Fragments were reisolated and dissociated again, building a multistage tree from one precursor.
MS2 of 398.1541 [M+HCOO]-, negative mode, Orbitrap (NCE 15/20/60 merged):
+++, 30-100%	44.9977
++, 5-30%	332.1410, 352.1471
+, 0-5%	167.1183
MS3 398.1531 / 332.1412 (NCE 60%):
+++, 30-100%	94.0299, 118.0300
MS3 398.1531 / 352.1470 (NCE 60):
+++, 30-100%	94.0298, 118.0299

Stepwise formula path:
C18H22F2N3O5-, minus CH3FO2 gives C17H19FN3O3-
C18H22F2N3O5-, minus CH2O2 gives C17H20F2N3O3-
{"formula": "C17H21F2N3O3", "smiles": "O=C(NC1CC1)C1CCCN(C(=O)c2cccnc2OCC(F)F)C1"}
